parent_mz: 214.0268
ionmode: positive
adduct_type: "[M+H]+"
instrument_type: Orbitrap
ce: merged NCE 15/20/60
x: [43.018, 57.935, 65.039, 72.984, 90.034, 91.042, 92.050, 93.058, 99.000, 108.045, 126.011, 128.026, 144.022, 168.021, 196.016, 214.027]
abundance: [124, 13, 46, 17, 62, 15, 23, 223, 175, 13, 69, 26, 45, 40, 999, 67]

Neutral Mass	213.0193
Precursor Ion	C9H9ClNO3+
Fragments	196.016 C9H7ClNO2+; 168.021 C8H7ClNO+; 144.022 C6H7ClNO+; 126.011 C6H5ClN+; 93.058 C6H7N+; 90.034 C6H4N+; 43.018 C2H3O+
Neutral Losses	H2O (water) to 196.016, CH2O2 (formic acid (or H2O + CO)) to 168.021
Formula	C9H8ClNO3
Rdbe	6
Groups	carboxylic acid, amide, benzene ring, aryl chloride
Smiles	CC(=O)Nc1ccc(Cl)c(C(=O)O)c1
Name	5-acetamido-2-chlorobenzoic acid
